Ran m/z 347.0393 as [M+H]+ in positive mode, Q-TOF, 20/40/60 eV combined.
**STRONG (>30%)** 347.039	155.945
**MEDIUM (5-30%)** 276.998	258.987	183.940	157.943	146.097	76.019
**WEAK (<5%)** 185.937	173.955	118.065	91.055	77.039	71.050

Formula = C16H15BrN2O2
Smiles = O=C(c1ccc(Br)cn1)N(c1ccccc1)C1CCOC1
